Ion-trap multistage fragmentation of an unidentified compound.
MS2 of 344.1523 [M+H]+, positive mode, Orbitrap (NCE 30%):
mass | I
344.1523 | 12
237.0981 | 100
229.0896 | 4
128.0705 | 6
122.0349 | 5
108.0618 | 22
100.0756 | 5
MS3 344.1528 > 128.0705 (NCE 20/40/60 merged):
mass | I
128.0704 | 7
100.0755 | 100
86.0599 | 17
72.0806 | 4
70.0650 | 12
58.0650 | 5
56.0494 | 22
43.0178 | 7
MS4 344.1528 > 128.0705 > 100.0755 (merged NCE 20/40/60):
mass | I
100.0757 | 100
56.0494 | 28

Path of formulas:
C14H20F2N5O3+ -(C8H10F2N4O)-> C6H10NO2+ -(CO)-> C5H10NO+
Formula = C14H19F2N5O3
Smiles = C1N(C(=O)Nc2cnn(CC(=O)N3CCOCC3)c2)CCC1(F)F
